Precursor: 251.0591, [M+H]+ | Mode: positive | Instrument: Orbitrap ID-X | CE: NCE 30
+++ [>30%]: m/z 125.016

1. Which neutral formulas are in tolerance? C9H12ClFN2O3 (-0.9 ppm), C10H10N4O2S (-2.5 ppm), C10H16ClO3P (-2.9 ppm), C12H11ClN2O2 (+3.7 ppm), C11H11N2O3P (+4.4 ppm); 14 CHNOPSFCl formulas within 5 ppm
2. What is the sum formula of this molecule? C12H11ClN2O2
3. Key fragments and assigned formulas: 125.016 C7H6Cl+
4. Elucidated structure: c1cc(Cl)cc(Cn2cc(C(=O)O)c(C)n2)c1
